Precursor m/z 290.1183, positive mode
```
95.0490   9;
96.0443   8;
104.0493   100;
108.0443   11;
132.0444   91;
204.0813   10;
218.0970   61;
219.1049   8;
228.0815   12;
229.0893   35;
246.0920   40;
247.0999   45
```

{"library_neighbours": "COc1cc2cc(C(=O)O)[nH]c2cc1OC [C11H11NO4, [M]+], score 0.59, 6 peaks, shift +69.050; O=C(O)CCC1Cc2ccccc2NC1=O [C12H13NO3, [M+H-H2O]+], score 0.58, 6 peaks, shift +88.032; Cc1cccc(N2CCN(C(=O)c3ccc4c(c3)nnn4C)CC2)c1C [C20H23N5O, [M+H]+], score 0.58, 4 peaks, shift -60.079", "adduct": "[M+H]+", "formula": "C19H15NO2", "precursor_ion": "C19H16NO2+", "fragments": "247.0999 C17H13NO+, 246.0920 C17H12NO+, 229.0893 C17H11N+, 132.0444 C8H6NO+, 104.0493 C7H6N+", "smiles": "COc1ccc2cc(C(=O)C=Cc3cccnc3)ccc2c1", "instrument": "Orbitrap ID-X", "collision_energy": "NCE 60%"}
